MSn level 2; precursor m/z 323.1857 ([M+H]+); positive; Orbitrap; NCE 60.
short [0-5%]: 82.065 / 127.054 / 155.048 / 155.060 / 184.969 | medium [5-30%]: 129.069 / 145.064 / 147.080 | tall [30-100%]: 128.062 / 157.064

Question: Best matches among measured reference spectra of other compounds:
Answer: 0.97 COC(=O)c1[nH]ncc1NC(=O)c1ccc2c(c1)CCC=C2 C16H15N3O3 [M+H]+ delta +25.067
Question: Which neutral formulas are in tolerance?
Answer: C18H26O5 (+1.2 ppm), C12H19FN10 (+1.9 ppm), C19H22N4O (-2.9 ppm), C13H27ClN4O3 (+3.9 ppm), C12H27N4O4P (+4.4 ppm); 13 CHNOPSFCl formulas within 5 ppm
Question: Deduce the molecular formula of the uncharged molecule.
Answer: C19H22N4O
Question: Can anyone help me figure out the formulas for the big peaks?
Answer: 157.064 C11H9O+; 145.064 C10H9O+; 129.069 C10H9+; 128.062 C10H8+
Question: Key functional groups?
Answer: amide; benzene ring; piperidine
Question: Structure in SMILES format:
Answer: Cn1cnnc1C1CCN(C(=O)c2ccc3c(c2)CCC=C3)CC1
